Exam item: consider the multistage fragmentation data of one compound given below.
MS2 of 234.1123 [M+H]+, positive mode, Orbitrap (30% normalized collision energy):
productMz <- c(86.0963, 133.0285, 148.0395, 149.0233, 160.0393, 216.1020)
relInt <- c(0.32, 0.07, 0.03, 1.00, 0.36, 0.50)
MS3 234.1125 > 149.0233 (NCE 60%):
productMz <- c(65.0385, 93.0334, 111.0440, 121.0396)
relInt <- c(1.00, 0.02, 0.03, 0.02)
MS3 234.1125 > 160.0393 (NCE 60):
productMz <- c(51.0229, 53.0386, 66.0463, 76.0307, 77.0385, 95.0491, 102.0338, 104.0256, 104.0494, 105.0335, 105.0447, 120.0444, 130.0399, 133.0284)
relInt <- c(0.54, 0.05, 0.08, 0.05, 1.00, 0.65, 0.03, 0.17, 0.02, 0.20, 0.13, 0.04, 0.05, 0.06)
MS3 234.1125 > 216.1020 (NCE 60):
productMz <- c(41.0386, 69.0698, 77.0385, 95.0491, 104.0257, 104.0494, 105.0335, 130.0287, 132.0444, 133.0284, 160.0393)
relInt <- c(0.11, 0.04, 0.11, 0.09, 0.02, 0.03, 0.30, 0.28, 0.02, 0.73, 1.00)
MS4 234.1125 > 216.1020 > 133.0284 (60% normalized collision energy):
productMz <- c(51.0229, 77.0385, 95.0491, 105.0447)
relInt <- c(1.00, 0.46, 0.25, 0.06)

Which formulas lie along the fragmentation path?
C13H16NO3+ -(C5H11N)-> C8H5O3+
C13H16NO3+ -(C4H10O)-> C9H6NO2+
C13H16NO3+ -(H2O)-> C13H14NO2+ -(C5H9N)-> C8H5O2+
{"formula": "C13H15NO3", "smiles": "O=C(O)c1ccccc1C(=O)N1CCCCC1"}
